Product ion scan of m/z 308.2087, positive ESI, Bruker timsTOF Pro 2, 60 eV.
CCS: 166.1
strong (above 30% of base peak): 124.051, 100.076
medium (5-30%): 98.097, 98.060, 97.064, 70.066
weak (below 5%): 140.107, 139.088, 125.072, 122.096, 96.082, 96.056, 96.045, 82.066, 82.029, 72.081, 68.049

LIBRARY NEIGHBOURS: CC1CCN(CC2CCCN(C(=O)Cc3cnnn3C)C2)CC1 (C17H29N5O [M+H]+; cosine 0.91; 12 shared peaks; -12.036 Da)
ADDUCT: [M+H]+
FORMULA: C15H25N5O2
NAME: 2-(1-methyl-1H-1,2,3-triazol-5-yl)-1-[(3R)-3-[(morpholin-4-yl)methyl]piperidin-1-yl]ethan-1-one
SMILES: Cn1nncc1CC(=O)N1CCCC(CN2CCOCC2)C1
